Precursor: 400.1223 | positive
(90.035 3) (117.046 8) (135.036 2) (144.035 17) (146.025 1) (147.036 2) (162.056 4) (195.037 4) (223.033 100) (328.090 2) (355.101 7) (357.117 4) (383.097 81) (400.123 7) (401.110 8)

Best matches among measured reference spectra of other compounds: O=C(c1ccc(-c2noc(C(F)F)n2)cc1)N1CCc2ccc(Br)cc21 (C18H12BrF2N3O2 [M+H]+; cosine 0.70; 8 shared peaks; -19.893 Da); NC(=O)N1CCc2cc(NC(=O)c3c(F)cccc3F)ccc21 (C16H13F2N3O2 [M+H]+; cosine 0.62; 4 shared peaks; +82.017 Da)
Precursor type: [M+H]+
Formula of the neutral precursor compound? C19H15F2N5O3
Write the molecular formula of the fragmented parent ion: C19H16F2N5O3+
What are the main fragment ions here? 383.097 C19H13F2N4O3+, 357.117 C18H15F2N4O2+, 355.101 C18H13F2N4O2+, 223.033 C10H5F2N2O2+, 195.037 C9H5F2N2O+
SMILES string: NC(=O)N1CCc2ccc(NC(=O)c3ccc(-c4noc(C(F)F)n4)cc3)cc21
Compound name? 6-{4-[5-(difluoromethyl)-1,2,4-oxadiazol-3-yl]benzamido}-2,3-dihydro-1H-indole-1-carboxamide
MS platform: Bruker timsTOF Pro 2
Which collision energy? stepped 20/40/60 eV
CCS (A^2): 202.5
